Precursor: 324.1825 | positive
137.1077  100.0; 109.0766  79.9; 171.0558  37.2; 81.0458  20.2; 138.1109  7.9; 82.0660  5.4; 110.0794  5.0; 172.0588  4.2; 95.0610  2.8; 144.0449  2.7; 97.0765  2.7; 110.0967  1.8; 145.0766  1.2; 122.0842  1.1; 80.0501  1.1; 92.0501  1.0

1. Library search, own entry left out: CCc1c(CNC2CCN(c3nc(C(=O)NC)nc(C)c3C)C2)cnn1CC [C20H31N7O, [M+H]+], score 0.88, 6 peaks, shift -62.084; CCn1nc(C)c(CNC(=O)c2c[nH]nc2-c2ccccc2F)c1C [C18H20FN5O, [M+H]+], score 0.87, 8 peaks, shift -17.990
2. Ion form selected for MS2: [M+H]+
3. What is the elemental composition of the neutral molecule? C18H21N5O
4. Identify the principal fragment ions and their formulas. 171.0558 C10H7N2O+; 137.1077 C8H13N2+; 109.0766 C6H9N2+; 81.0458 C4H5N2+
5. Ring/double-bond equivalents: 11
6. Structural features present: amide, benzene ring, pyrazole
7. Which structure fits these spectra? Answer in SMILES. CCC(NC(=O)c1c[nH]nc1-c1ccccc1)c1cnn(CC)c1
8. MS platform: Bruker timsTOF Pro 2
9. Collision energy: 40 eV
10. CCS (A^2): 184.3
